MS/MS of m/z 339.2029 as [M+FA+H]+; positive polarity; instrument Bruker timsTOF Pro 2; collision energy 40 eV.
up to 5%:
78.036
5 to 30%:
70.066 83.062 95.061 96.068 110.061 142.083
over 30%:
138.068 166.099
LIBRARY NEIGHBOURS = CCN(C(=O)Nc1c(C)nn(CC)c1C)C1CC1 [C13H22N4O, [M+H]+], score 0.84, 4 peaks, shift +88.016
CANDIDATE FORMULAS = C15H24N4O2 (+0.7 ppm), C13H29N2O3P (-4.9 ppm), C14H29ClN2O2 (-5.5 ppm), C13H23F3N4 (+9.1 ppm), C11H20N10 (+9.9 ppm); 12 CHNOPSFCl formulas within 10 ppm
FORMULA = C15H24N4O2
FRAGMENTS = 166.099 C8H12N3O+, 138.068 C6H8N3O+, 96.068 C5H8N2+, 83.062 C4H7N2+, 70.066 C4H8N+
RDBE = 6
SMILES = CCn1nc(C)c(NC(=O)N2CC=C(COC)CC2)c1C
